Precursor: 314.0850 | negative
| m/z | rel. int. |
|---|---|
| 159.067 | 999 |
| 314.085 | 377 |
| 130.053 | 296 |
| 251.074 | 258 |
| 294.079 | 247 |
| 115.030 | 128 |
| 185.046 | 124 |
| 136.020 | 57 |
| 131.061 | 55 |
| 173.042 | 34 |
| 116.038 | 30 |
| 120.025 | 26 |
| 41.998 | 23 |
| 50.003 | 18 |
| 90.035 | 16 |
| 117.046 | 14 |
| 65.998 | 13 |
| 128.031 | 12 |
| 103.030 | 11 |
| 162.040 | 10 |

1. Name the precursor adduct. [M-H]-
2. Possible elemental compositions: C9H21N3O5S2 (0.0 ppm), C11H18N5O2PS (+1.3 ppm), C10H11F6N5 (+1.3 ppm), C15H11F2N5O (-2.8 ppm), C10H14FN7O2S (+2.9 ppm); 24 CHNOPSFCl formulas within 5 ppm
3. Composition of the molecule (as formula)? C15H11F2N5O
4. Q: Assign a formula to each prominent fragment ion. 294.079 C15H9FN5O-, 185.046 C9H5N4O-, 159.067 C8H7N4-, 136.020 C7H3FNO-
5. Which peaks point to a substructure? 41.998 = cyanate
6. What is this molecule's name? N-(2,5-DIFLUOROPHENYL)-2-[3-(PYRIDIN-2-YL)-1H-1,2,4-TRIAZOL-5-YL]ACETAMIDE
7. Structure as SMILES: O=C(Cc1nc(-c2ccccn2)n[nH]1)Nc1cc(F)ccc1F
8. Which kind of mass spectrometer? Orbitrap ID-X, MSn scans merged into one pseudo-MS2
9. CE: stepped or merged NCE 20/30/40/60
